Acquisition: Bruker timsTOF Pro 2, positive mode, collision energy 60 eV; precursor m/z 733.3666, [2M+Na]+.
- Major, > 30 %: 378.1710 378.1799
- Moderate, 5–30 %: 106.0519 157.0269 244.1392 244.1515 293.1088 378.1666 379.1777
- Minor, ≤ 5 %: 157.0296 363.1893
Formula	C20H25N3O3
Smiles	o1nc(C(C)C)nc1C12CCCC1CN(Cc1ccccc1C(=O)O)C2
